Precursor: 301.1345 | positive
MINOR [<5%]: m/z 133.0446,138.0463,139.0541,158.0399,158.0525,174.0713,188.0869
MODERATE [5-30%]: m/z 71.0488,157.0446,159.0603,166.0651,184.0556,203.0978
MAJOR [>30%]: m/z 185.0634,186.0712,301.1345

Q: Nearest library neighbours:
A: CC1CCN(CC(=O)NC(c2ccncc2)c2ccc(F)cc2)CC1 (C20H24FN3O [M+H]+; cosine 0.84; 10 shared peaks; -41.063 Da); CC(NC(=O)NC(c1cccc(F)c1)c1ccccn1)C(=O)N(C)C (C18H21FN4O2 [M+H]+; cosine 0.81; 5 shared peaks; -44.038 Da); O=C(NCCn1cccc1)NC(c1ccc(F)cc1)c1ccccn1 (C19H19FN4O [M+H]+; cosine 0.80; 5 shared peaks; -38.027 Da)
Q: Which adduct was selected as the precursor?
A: [M+H]+
Q: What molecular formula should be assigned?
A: C17H17FN2O2
Q: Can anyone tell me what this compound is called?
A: N-{[2-(4-FLUOROPHENYL)PYRIDIN-3-YL]METHYL}OXOLANE-2-CARBOXAMIDE
Q: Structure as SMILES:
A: O=C(NCc1cccnc1-c1ccc(F)cc1)C1CCCO1
Q: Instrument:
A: Orbitrap ID-X, MSn scans merged into one pseudo-MS2
Q: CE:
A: merged NCE 20/40/45/60
